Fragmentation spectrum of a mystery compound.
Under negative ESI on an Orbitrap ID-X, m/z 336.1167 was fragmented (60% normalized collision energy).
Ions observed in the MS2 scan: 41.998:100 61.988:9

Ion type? [M-H]-. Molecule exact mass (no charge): 337.1238. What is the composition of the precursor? C16H16F2N3O3-. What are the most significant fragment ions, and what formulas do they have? 41.998 CNO-. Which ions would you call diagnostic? 41.998 = cyanate. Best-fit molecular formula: C16H17F2N3O3. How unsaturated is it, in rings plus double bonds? 9. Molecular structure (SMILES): C(=O)(CCc1cccc(F)c1F)N1CCCC(c2n[nH]c(=O)o2)C1.
